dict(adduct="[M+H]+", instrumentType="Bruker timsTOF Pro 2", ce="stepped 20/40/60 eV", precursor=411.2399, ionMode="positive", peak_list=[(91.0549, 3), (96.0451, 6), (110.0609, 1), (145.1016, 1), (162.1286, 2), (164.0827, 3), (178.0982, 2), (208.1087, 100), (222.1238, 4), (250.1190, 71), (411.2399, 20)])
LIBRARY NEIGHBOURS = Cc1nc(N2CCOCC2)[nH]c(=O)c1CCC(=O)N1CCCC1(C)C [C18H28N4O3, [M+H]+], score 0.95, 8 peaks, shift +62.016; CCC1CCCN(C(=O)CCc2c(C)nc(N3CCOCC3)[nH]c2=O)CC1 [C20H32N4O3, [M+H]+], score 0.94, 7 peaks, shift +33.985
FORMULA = C23H30N4O3
FRAGMENTS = 250.1190 C12H16N3O3+, 222.1238 C11H16N3O2+, 208.1087 C10H14N3O2+, 164.0827 C8H10N3O+
SMILES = Cc1nc(N2CCOCC2)[nH]c(=O)c1CCC(=O)NCC1(c2ccccc2)CCC1
NAME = 3-[4-methyl-2-(morpholin-4-yl)-6-oxo-1,6-dihydropyrimidin-5-yl]-N-[(1-phenylcyclobutyl)methyl]propanamide
